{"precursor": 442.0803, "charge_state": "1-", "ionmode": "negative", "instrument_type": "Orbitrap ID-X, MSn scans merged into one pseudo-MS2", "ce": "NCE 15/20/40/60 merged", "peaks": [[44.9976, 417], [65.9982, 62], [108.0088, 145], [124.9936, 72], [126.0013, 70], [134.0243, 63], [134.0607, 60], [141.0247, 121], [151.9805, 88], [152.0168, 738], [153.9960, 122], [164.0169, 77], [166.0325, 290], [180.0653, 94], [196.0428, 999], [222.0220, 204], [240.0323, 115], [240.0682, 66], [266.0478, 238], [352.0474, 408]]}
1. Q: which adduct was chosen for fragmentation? [M+HCOO]-
2. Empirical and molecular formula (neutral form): C17H19NO8S
3. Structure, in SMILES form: C(OC(=O)C1=C(C2CCCO2)SC2C(C(C)O)C(=O)N12)c1oc(=O)oc1C
